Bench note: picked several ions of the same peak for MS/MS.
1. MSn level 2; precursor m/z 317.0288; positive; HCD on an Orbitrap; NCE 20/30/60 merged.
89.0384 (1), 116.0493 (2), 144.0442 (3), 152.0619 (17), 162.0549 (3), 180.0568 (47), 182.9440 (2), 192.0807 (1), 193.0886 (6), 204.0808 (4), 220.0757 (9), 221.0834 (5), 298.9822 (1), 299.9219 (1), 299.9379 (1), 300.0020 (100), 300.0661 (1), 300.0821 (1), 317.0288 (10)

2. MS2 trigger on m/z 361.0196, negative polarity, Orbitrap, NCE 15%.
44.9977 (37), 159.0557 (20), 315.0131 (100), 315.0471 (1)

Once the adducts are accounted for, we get 316.0215 from 317.0288 as [M+H]+; 316.0214 from 361.0196 as [M+HCOO]-.
1. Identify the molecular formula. C15H13BrN2O
2. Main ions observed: from the [M+HCOO]- precursor, 315.0131 C15H12BrN2O-; 159.0557 C9H7N2O-
3. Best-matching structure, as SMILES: Brc1ccc(C2(C)NC(=O)c3ccccc3N2)cc1
4. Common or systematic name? 2-(4-bromophenyl)-2-methyl-2,3-dihydro-4(1H)-quinazolinone
